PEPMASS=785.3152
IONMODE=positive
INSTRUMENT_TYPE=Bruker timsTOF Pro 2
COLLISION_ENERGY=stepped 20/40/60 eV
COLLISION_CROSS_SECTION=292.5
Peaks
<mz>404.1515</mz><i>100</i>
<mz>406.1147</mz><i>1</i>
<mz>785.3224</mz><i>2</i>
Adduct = [2M+Na]+
Neutral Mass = 381.1623
Formula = C20H23N5OS
Precursor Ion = C40H46N10NaO2S2+
